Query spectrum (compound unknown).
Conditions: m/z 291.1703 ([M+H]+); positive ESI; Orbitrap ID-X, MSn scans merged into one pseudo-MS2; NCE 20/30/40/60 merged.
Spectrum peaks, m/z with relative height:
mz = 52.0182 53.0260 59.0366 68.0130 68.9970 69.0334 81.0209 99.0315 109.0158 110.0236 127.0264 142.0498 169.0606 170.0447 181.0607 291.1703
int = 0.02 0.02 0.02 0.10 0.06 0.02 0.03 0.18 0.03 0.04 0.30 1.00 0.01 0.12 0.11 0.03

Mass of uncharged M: 290.1630. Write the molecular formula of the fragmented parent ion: C16H23N2O3+. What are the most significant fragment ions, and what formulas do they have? 181.0607 C8H9N2O3+, 110.0236 C5H4NO2+, 109.0158 C5H3NO2+, 68.0130 C3H2NO+. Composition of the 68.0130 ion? C3H2NO+. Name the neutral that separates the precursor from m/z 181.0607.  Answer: C8H14. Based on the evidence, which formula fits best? C16H22N2O3. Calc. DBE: 7. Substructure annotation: amide, methoxy, pyridine. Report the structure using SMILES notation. COc1c[nH]c(C(=O)NC2CC2C2CCCCC2)cc1=O.
